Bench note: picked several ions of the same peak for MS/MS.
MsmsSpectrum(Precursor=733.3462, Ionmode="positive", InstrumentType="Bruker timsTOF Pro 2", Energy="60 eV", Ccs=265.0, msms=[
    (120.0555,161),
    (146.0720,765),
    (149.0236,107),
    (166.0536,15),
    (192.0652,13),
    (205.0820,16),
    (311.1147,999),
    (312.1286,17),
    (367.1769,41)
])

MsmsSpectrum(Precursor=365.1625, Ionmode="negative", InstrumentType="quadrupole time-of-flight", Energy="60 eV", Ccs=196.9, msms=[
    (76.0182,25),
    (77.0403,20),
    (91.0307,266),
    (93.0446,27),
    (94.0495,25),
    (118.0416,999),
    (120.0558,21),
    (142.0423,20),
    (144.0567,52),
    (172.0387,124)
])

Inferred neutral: 366.1695 from 733.3462 as [2M+H]+; 366.1698 from 365.1625 as [M-H]-
- Elemental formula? C20H22N4O3
- What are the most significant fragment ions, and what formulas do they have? from the [2M+H]+ precursor, 367.1769 C20H23N4O3+, 311.1147 C16H15N4O3+, 149.0236 C8H5O3+, 146.0720 C8H8N3+, 120.0555 C6H6N3+
- Connectivity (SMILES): CC(C)(C)OC(=O)c1cccc(C(=O)NC(C)c2nnc3ccccn23)c1
